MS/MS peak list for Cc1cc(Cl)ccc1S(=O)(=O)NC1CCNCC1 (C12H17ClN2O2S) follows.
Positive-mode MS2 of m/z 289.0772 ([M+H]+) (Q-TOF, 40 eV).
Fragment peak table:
- 82.065 (0.06) "C5H8N+"
- 84.081 (1.00) "C5H10N+"
- 125.016 (0.07) "C7H6Cl+"
CCS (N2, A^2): 165.5
